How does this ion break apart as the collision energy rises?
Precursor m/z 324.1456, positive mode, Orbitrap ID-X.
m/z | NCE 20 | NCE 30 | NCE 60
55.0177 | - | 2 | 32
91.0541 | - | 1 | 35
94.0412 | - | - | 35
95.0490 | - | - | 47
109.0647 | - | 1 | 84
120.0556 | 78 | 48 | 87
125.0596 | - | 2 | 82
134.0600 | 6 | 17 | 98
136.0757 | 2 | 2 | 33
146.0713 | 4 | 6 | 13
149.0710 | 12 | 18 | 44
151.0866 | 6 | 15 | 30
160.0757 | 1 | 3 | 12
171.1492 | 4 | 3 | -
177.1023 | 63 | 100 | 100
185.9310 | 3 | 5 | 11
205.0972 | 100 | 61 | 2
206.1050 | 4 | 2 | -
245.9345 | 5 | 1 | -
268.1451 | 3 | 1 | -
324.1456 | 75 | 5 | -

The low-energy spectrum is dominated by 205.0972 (C11H13N2O2+), the high-energy spectrum by 177.1023 (C10H13N2O+).
- Adduct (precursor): [M+H]+
- Identify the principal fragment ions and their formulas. 205.0972 C11H13N2O2+; 177.1023 C10H13N2O+; 160.0757 C10H10NO+; 151.0866 C8H11N2O+; 149.0710 C8H9N2O+; 146.0713 C8H8N3+; 136.0757 C8H10NO+; 134.0600 C8H8NO+
- Predicted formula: C17H17N5O2
- Putative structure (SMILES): C(C)(C(=O)NN=Cc1cccc(OC)c1)n1nnc2ccccc21
